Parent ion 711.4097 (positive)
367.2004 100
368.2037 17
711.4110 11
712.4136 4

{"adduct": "[2M+Na]+", "formula": "C20H28N2O3", "instrument": "Bruker timsTOF Pro 2", "collision_energy": "20 eV", "ccs": "264.7"}
